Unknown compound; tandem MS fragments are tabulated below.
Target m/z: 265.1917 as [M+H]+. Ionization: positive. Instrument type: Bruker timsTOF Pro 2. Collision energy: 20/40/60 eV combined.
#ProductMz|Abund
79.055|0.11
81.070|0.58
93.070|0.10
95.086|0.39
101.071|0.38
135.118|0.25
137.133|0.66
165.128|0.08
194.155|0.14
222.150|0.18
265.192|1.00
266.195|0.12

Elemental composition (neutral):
C15H24N2O2
Molecular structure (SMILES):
C1CC(C(=O)N2CC(=O)N(C)C2)CC2CCCCC12
